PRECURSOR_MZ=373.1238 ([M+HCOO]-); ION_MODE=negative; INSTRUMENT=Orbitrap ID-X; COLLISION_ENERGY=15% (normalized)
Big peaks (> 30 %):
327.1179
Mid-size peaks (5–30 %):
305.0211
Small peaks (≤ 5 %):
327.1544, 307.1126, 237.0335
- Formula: C15H21FN2O3S
- Tentative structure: O=C(Nc1ccccc1F)C1CCN(S(=O)(=O)CCC)CC1
- Substance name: N-(2-fluorophenyl)-1-(propylsulfonyl)-4-piperidinecarboxamide
